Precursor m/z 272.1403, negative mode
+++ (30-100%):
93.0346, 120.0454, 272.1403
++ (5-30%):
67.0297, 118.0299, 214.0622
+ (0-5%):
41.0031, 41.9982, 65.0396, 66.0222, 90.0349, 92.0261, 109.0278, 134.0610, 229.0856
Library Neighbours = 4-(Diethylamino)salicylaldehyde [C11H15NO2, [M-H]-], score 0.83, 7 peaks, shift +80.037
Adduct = [M-H]-
Candidate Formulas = C15H19N3O2 (-0.6 ppm), C12H23ClF3N (+1.7 ppm), C10H22F3N3S (-3.9 ppm), C10H19F4N3O (+4.2 ppm), C12H20FN3O3 (-4.7 ppm); 8 CHNOPSFCl formulas within 5 ppm
Formula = C15H19N3O2
Smiles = CC(C)Oc1ccc(C(C)NC(=O)c2cn[nH]c2)cc1
Instrument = Orbitrap ID-X, MSn scans merged into one pseudo-MS2
Collision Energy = merged NCE 20/40/45/60
